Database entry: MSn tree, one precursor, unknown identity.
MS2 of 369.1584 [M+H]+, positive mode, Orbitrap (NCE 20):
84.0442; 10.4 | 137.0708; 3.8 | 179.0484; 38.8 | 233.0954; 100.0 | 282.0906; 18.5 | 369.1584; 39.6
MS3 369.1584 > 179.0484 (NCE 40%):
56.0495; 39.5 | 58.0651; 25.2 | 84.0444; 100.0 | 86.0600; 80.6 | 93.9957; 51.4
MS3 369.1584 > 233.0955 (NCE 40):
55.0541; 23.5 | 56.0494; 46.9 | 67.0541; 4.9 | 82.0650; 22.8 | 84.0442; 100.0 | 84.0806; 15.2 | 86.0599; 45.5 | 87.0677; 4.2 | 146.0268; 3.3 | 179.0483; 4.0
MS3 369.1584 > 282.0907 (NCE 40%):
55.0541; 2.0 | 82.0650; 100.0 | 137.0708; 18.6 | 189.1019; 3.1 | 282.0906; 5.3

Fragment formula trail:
C16H25N4O4S+ -(C11H14N2O)-> C5H11N2O3S+
C16H25N4O4S+ -(C7H8N2O)-> C9H17N2O3S+
C16H25N4O4S+ -(C4H9NO)-> C12H16N3O3S+
What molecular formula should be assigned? C16H24N4O4S
Suggested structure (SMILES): O=S(=O)(N1CCOCC1)N1CCC(COc2ccc(C3CC3)nn2)C1
